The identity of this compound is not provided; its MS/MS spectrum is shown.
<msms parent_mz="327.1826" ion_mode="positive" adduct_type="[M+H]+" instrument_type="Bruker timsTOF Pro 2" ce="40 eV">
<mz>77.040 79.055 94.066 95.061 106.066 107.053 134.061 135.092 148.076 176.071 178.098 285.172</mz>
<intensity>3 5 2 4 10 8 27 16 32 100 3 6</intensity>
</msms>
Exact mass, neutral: 326.1743
Looking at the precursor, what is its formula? C18H23N4O2+
Annotate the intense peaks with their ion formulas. 176.071 C10H10NO2+; 148.076 C9H10NO+; 135.092 C8H11N2+; 134.061 C8H8NO+; 106.066 C7H8N+
Peak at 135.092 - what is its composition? C8H11N2+
Which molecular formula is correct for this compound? C18H22N4O2
Sum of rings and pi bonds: 10
Anyone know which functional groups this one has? amide, benzene ring, pyrrolidine, pyrazole
Enter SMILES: CC(=O)Nc1cc(C(=O)N2CCC(c3cnn(C)c3)C2)ccc1C
